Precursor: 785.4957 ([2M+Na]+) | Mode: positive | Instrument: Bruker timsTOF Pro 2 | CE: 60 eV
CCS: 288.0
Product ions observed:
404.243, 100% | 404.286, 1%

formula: C22H31N5O
precursor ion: C44H62N10NaO2+
